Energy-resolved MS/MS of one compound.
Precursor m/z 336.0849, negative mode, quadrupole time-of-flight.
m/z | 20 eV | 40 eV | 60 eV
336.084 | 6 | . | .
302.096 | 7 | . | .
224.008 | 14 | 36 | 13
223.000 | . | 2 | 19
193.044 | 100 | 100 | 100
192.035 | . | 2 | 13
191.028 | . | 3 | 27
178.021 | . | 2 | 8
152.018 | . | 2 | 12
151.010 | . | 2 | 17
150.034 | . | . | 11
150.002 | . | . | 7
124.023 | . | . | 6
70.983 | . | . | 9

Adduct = [M-H]-
Fragments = 224.008 C9H8N2OS2-, 223.000 C9H7N2OS2-, 193.044 C9H9N2OS-, 192.035 C9H8N2OS-, 191.028 C9H7N2OS-
Formula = C15H19N3O2S2
Smiles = Cc1sc2nc(CSC(C)C(=O)NC3CC3)[nH]c(=O)c2c1C
Name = N-cyclopropyl-2-[({5,6-dimethyl-4-oxo-3H,4H-thieno[2,3-d]pyrimidin-2-yl}methyl)sulfanyl]propanamide
